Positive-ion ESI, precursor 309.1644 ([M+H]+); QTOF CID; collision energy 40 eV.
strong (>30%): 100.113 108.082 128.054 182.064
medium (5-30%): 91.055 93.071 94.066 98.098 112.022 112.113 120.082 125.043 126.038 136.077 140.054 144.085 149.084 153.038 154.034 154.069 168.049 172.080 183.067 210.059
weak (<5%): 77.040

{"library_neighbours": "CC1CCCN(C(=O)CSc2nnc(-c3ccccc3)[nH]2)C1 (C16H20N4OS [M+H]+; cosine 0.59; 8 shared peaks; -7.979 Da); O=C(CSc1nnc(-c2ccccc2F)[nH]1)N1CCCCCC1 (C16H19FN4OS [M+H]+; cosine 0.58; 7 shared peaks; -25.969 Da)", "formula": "C16H24N2O2S", "groups": "amide, thioether, piperidine", "name": "1-(4-methylpiperidin-1-yl)-2-{[(4,5,6,7-tetrahydro-1,2-benzoxazol-3-yl)methyl]sulfanyl}ethan-1-one", "smiles": "CC1CCN(C(=O)CSCc2noc3c2CCCC3)CC1"}
